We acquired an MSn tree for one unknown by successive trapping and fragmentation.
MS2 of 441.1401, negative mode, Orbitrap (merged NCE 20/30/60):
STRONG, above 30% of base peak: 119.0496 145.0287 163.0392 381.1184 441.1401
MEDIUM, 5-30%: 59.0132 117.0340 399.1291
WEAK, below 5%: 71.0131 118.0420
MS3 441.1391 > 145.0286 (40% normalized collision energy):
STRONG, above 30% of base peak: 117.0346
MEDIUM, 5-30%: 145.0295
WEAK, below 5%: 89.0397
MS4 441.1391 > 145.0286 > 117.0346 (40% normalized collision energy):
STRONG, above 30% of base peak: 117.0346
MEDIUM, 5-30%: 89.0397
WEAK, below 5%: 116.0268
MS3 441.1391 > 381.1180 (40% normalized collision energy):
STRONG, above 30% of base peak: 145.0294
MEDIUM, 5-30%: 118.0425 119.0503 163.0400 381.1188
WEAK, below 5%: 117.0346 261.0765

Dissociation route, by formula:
C20H25O11- -(C11H20O9)-> C9H5O2- -(CO)-> C8H5O-
C20H25O11- -(C2H4O2)-> C18H21O9-
ADDUCT: [M-H]-
FORMULA: C20H26O11
CLASS: Lipids and lipid-like molecules / Glycerolipids
NP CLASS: Shikimates and Phenylpropanoids > Phenylpropanoids (C6-C3) > Cinnamic acids and derivatives
SMILES: CC(=O)OCC(COC(=O)C=Cc1ccc(O)cc1)OC1OC(CO)C(O)C(O)C1O
NAME: Regaloside B
